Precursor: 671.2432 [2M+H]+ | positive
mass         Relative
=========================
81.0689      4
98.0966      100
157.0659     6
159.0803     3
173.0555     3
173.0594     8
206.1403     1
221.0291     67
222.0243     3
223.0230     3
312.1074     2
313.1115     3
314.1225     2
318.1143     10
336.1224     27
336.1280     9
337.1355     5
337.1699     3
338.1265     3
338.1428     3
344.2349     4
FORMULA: C17H21NO4S
FRAGMENTS: 336.1280 C17H22NO4S+; 318.1143 C17H20NO3S+; 98.0966 C6H12N+
RDBE: 8
SMILES: COc1ccc(S(=O)(=O)NC2CCCCC2O)c2ccccc12
INSTRUMENT: Bruker timsTOF Pro 2
COLLISION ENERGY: 40 eV
CCS: 253.4
